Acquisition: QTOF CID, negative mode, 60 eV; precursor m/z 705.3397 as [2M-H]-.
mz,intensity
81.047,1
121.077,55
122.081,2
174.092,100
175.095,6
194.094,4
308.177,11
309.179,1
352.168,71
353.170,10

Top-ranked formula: C20H23N3O3
Groups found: carboxylic acid, amide, benzene ring, pyrrolidine, imidazole
Proposed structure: Cn1cncc1C1CN(C(=O)C2CC(c3ccccc3)C2)CC1C(=O)O
